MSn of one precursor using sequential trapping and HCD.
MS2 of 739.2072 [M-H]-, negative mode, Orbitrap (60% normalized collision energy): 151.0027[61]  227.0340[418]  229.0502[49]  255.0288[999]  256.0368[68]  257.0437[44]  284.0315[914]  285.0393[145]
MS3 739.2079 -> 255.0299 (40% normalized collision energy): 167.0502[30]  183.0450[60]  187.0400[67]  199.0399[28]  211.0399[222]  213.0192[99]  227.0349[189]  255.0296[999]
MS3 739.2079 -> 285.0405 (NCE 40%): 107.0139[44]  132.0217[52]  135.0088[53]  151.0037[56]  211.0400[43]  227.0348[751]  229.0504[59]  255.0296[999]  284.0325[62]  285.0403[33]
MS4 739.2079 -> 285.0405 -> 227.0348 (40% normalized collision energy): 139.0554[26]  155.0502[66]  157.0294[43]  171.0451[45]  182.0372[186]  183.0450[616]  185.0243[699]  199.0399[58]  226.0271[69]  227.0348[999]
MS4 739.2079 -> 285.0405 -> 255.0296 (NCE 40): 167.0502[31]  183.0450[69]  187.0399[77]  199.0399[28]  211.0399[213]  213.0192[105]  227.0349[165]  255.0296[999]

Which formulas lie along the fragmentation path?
C33H39O19- -(C19H32O14)-> C14H7O5-
C33H39O19- -(C18H30O13)-> C15H9O6- -(C2H2O2)-> C13H7O4-
C33H39O19- -(C18H30O13)-> C15H9O6- -(CH2O)-> C14H7O5-
1. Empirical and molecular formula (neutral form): C33H40O19
2. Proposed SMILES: CC1OC(OCC2OC(Oc3c(-c4ccc(O)cc4)oc4cc(O)cc(O)c4c3=O)C(OC3OC(C)C(O)C(O)C3O)C(O)C2O)C(O)C(O)C1O
3. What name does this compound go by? Clitorin
4. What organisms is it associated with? Lysimachia nummularia, Lysimachia fortunei, Lysimachia christinae, Ginkgo biloba and others
